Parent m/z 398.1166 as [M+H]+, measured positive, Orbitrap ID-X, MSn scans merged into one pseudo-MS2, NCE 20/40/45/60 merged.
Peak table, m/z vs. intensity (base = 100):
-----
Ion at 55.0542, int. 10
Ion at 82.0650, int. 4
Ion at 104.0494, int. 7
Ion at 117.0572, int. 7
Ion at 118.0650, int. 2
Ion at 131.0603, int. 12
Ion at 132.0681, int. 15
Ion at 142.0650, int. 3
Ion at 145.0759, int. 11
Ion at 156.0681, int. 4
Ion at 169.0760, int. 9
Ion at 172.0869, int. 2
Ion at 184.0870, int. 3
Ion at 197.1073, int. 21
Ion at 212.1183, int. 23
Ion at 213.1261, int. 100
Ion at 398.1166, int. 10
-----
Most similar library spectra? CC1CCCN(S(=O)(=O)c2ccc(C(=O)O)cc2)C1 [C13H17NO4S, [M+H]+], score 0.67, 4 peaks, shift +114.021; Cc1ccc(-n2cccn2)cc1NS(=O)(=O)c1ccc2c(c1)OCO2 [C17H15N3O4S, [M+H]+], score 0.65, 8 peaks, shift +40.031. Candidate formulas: C18H21F2N3OS2 (-0.2 ppm), C20H19N3O4S (-0.8 ppm), C23H15F4NO (+0.9 ppm), C20H16F5NO2 (-2.0 ppm), C13H21F5NO5P (+4.0 ppm); 83 CHNOPSFCl formulas within 5 ppm. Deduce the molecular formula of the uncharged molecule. C20H19N3O4S. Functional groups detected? aniline nitrogen; sulfonamide; benzene ring; imidazole. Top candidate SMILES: c1c(S(=O)(=O)Nc2ccccc2-c2cn3c(n2)CCCC3)ccc2c1OCO2.
